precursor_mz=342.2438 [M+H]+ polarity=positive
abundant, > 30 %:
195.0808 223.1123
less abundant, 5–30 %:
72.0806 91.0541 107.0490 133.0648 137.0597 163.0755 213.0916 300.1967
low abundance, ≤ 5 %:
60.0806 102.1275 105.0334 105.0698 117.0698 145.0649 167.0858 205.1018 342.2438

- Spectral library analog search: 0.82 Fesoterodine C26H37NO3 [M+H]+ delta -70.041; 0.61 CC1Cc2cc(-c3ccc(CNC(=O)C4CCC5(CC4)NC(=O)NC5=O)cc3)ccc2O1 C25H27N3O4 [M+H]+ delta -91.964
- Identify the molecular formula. C22H31NO2
- Fragmentation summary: 223.1123 C16H15O+; 213.0916 C14H13O2+; 195.0808 C14H11O+; 163.0755 C10H11O2+; 133.0648 C9H9O+
- Suggested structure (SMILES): CC(C)N(CCC(c1ccccc1)c1cc(CO)ccc1O)C(C)C
- Record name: Desfesoterodine
- Instrument: Orbitrap ID-X
- Collision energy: NCE 45%
